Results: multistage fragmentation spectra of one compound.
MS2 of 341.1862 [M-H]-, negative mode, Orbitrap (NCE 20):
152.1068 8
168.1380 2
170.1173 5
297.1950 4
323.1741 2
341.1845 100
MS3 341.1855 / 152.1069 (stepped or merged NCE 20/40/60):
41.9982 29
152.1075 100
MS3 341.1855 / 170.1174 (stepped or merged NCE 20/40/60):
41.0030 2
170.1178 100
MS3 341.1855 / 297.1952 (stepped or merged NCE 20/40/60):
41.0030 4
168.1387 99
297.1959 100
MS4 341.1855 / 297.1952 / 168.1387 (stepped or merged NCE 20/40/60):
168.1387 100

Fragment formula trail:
C20H25N2O3-, minus C11H11NO2 gives C9H14NO-
C20H25N2O3-, minus C11H9NO gives C9H16NO2-
C20H25N2O3-, minus CO2 gives C19H25N2O-, minus C9H7N gives C10H18NO-
1. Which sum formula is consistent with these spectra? C20H26N2O3
2. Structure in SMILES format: O=C(O)CC1(CNC(=O)CCc2c[nH]c3ccccc23)CCCCC1
